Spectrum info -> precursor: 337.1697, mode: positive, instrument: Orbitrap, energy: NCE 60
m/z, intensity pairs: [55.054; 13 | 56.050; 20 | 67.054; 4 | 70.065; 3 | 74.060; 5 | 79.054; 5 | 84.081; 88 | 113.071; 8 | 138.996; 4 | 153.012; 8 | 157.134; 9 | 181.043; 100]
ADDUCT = [M+H]+
FRAGMENTS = 181.043 C8H9N2OS+; 84.081 C5H10N+; 56.050 C3H6N+
FORMULA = C16H24N4O2S
RDBE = 7
GROUPS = amide; urea; piperidine; thiazole
SMILES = CC(=O)N(C)C1CCN(C(=O)Nc2nc3c(s2)CCCC3)CC1
